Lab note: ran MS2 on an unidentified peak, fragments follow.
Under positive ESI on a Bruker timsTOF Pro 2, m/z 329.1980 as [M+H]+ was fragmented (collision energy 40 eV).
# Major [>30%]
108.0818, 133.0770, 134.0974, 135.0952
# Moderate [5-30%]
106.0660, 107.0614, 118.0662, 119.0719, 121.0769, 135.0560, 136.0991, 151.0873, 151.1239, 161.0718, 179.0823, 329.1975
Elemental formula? C18H24N4O2. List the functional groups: amide; pyridine; pyrazole. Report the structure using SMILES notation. CCc1cnccc1C(C)NC(=O)c1c[nH]nc1C1CCOCC1.
